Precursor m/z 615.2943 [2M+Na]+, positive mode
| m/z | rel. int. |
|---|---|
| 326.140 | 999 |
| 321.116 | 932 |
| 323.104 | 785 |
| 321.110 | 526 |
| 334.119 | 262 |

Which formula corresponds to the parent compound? C15H21FN2O3
Instrument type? Bruker timsTOF Pro 2
CE: 60 eV
CCS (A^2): 239.2
